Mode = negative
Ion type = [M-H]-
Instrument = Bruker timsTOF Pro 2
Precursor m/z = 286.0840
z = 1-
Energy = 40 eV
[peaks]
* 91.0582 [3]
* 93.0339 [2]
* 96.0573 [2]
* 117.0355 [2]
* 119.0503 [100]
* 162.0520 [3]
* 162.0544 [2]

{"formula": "C14H13N3O4", "smiles": "O=C(O)Cn1ccc(NC(=O)C2COc3ccccc32)n1"}
